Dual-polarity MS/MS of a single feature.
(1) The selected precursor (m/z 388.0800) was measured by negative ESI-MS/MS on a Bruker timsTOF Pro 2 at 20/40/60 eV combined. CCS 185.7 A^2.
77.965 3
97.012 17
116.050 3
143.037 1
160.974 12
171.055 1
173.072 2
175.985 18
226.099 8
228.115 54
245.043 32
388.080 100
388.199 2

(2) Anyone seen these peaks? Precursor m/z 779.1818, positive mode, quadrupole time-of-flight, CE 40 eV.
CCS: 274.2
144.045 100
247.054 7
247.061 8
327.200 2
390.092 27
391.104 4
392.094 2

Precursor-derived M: 389.0873 from 388.0800 as [M-H]-; 389.0873 from 779.1818 as [2M+H]+.
- Molecular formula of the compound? C18H19N3O3S2
- Write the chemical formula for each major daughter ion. from the [2M+H]+ precursor, 144.045 C9H6NO+
- Write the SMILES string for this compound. Cc1ccc(S(=O)(=O)N2CCN(C(=O)c3c[nH]c4ccccc34)CC2)s1
